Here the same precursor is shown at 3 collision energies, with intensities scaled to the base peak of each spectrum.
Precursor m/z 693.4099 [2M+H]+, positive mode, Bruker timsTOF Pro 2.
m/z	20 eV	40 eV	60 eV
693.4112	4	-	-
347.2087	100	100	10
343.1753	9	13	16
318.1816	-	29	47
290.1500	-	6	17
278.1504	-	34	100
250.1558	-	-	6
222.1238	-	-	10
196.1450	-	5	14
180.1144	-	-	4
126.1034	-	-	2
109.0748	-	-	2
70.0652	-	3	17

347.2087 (C18H27N4O3+) rules the low-energy spectrum, and 278.1504 (C14H20N3O3+) rules the high-energy one.
1. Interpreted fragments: 347.2087 C18H27N4O3+; 318.1816 C17H24N3O3+; 290.1500 C15H20N3O3+; 278.1504 C14H20N3O3+; 222.1238 C11H16N3O2+; 196.1450 C10H18N3O+; 70.0652 C4H8N+
2. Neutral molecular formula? C18H26N4O3
3. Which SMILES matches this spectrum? CC(C)c1nc(C2CCN(C(=O)C3CC(=O)N(C4CC4)C3)CC2)no1
4. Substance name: 1-cyclopropyl-4-{4-[5-(propan-2-yl)-1,2,4-oxadiazol-3-yl]piperidine-1-carbonyl}pyrrolidin-2-one
